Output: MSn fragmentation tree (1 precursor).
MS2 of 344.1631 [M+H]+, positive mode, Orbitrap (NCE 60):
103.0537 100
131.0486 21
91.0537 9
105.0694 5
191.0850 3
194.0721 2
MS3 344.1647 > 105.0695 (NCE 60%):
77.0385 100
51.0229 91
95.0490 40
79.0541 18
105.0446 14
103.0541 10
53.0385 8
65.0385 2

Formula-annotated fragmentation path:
C23H22NO2+ -(C15H13NO2)-> C8H9+
Formula: C23H21NO2
Smiles: CC(=O)c1cccc(NC(=O)c2ccccc2CCc2ccccc2)c1
